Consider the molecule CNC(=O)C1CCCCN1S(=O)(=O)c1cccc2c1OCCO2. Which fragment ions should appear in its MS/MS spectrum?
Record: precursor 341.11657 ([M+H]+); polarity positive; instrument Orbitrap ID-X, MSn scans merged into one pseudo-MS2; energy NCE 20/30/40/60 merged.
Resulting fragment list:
**High [above 30% of base peak]** 84.08056 [C5H10N+]; 107.01272 [C6H3O2+]; 107.04906 [C7H7O+]; 282.07958 [C13H16NO4S+]
**Mid [5-30%]** 51.02292 [C4H3+]; 55.01783 [C3H3O+]; 79.05416 [C6H7+]; 125.05966; 135.04408 [C8H7O2+]; 163.05023; 199.00598 [C8H7O4S+]; 217.01666
